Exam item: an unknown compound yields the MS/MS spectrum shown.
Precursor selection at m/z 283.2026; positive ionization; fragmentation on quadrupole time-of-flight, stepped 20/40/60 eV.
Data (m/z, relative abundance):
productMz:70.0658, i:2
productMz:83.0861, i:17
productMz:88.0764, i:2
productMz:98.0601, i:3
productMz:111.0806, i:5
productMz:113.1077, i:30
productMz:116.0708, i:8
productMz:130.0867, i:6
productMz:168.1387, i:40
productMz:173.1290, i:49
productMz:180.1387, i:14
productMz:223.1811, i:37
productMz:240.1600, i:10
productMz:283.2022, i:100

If [M+H]+ is correct, the neutral compound is 283.2026 - 1.0073 = 282.1953 Da.
11 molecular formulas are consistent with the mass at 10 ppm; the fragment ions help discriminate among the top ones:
C15H26N2O3 +3.5 ppm, 98%
C9H27N6O2P +7.1 ppm, 72%
C8H23FN8O2 +8.9 ppm, 72%
C10H24F2N6O -9.4 ppm, 44%
C15H26N2O3 (+3.5 ppm, RDBE 4) gives the best fit to the product ions.
Formulas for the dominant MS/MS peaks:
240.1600 C13H22NO3+, loss of C2H5N
223.1811 C13H23N2O+, loss of acetic acid (C2H4O2)
180.1387 C11H18NO+, loss of C4H9NO2
173.1290 C8H17N2O2+, loss of C7H10O
168.1387 C10H18NO+, loss of C5H9NO2
130.0867 C6H12NO2+, loss of C9H15NO
116.0708 C5H10NO2+, loss of C10H17NO
113.1077 C6H13N2+, loss of C9H14O3
83.0861 C6H11+, loss of C9H16N2O3
For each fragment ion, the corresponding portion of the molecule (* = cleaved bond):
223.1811 *CN1CCCN(C(=O)CC2CCCC2)CC1
173.1290 *N1CCCN(CCC(=O)O)CC1
113.1077 *CN1CCCN(*)CC1
83.0861 *CC1CCCC1
Taken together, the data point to O=C(O)CCN1CCCN(C(=O)CC2CCCC2)CC1 (C15H26N2O3).
